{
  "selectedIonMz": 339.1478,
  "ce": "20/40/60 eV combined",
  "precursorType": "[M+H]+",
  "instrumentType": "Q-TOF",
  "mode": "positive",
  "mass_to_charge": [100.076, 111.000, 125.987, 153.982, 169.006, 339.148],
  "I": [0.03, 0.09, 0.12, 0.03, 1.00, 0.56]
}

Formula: C17H23ClN2O3
Smiles: COc1cc(Cl)ccc1C(=O)N1CCC(CN2CCOCC2)C1
